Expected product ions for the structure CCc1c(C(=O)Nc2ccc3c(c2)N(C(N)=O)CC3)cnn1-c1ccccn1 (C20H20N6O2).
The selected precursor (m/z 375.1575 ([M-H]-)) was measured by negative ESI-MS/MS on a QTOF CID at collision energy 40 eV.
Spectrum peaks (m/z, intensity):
tall (>30%): [93.0461 [C5H5N2-] 133.0774 [C8H9N2-] 172.0883 [C10H10N3-]]
medium (5-30%): [78.0353 [C5H4N-] 131.0612 [C8H7N2-] 159.0561 [C9H7N2O-] 198.0675 [C11H8N3O-] 210.1028 [C13H12N3-]]
short (<5%): [117.0454 [C7H5N2-] 238.1007]
Ion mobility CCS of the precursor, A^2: 199.2
